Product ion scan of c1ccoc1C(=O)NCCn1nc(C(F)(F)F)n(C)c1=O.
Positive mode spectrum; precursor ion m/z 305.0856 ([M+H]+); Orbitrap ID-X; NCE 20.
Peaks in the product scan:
194.0535 (100, C6H7F3N3O+), 237.0593 (87, C7H8F3N4O2+), 138.0547 (48, C7H8NO2+), 305.0858 (45, C11H12F3N4O3+), 95.0125 (24, C5H3O2+), 287.0753 (10, C11H10F3N4O2+), 155.0271 (6)
